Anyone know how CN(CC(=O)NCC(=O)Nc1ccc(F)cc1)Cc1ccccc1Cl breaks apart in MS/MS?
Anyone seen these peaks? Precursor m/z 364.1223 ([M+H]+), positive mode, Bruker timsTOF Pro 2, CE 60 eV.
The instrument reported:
# m/z;INTENSITY [%]
89.039;8
90.046;3
99.000;4
125.016;100
Ion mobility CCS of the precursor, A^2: 190.2
